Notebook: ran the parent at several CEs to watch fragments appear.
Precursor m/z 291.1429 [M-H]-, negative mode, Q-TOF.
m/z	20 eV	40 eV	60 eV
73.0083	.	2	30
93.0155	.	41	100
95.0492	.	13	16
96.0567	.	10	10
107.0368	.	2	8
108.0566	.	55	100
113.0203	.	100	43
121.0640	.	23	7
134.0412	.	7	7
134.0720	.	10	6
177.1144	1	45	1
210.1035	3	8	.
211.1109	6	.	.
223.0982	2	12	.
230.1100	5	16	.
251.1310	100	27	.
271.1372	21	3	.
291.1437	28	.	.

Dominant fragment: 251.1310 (C15H15N4-) at low energy, 93.0155 (C6H2F-) at high energy.
Fragments	271.1372 C15H16FN4-; 251.1310 C15H15N4-; 230.1100 C13H13FN3-; 223.0982 C13H11N4-; 177.1144 C9H13N4-; 134.0720 C7H8N3-; 121.0640 C6H7N3-; 113.0203 C6H3F2-
Formula	C15H18F2N4
Smiles	Cc1nc(C2CCCCN2Cc2cccc(F)c2F)n[nH]1
